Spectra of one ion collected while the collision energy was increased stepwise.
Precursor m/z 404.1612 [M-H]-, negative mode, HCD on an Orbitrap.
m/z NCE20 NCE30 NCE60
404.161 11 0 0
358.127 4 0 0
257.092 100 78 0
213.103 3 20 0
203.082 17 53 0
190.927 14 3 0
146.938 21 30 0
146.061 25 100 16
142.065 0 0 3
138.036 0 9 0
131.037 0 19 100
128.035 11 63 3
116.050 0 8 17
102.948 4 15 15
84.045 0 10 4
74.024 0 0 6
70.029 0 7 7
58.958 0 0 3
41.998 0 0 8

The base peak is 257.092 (C14H13N2O3-) when the collision energy is low and 131.037 (C8H5NO-) when it is high.
- Formula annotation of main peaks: 257.092 C14H13N2O3-; 213.103 C13H13N2O-; 203.082 C11H11N2O2-; 146.061 C9H8NO-; 131.037 C8H5NO-; 128.035 C5H6NO3-; 116.050 C8H6N-; 84.045 C4H6NO-
- Neutral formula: C23H23N3O4
- So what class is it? Carboxylic acids and derivatives
- Candidate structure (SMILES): COc1ccc2c(ccn2CCC(=O)NC(Cc2c[nH]c3ccccc23)C(=O)O)c1
